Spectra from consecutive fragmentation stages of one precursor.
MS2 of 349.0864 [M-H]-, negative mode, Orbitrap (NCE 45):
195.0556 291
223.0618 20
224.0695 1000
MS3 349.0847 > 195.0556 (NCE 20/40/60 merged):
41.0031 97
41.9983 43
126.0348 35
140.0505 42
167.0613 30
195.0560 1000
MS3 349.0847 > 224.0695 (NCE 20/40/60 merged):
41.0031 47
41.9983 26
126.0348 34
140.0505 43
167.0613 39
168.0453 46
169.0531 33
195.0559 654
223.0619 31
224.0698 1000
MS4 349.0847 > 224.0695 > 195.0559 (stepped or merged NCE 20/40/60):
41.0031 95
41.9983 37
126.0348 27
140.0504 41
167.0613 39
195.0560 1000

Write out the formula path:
C19H14ClN4O- -(C7H7ClN2)-> C12H7N2O-
C19H14ClN4O- -(C7H6Cl)-> C12H8N4O- -(HN2)-> C12H7N2O-
Question: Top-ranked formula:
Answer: C19H15ClN4O
Question: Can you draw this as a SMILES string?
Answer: Nc1n[nH]c2cc(-c3ccc(=O)n(Cc4cccc(Cl)c4)c3)ccc12
